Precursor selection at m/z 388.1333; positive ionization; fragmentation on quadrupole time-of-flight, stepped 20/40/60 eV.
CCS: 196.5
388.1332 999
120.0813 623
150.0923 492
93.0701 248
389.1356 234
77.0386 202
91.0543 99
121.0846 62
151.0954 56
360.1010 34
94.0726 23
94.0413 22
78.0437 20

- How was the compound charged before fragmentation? [M+H]+
- Mass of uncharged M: 387.1253
- Neutral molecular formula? C19H21N3O4S
- Which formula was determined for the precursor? C19H22N3O4S+
- Assign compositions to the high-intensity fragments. 360.1010 C17H18N3O4S+, 150.0923 C9H12NO+, 120.0813 C8H10N+, 91.0543 C7H7+
- Structure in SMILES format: CCOC(=O)c1sc2ncn(Cc3ncc(C)c(OC)c3C)c(=O)c2c1C
